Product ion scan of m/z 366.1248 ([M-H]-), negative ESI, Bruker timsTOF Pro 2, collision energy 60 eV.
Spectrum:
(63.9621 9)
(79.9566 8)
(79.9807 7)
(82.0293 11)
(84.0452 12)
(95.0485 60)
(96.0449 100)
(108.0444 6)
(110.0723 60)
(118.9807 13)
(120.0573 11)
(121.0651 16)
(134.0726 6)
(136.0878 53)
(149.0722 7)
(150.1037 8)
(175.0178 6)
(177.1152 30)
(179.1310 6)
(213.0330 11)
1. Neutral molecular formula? C15H21N5O4S
2. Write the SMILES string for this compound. Cc1cc(N2CCCC(NS(=O)(=O)c3c(C)noc3C)C2=O)n(C)n1
